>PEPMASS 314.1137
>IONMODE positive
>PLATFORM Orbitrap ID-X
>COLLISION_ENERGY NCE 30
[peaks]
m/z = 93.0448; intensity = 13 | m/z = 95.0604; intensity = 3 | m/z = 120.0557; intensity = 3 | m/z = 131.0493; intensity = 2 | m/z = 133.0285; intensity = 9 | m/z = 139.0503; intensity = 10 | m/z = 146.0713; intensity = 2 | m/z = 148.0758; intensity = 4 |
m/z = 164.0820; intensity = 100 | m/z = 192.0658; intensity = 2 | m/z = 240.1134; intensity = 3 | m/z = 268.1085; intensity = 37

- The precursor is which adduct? [M+H]+
- What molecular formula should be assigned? C16H15N3O4
- SMILES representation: Cc1cc(C(=O)N2CCOc3ccccc3C2C(=O)O)ncn1
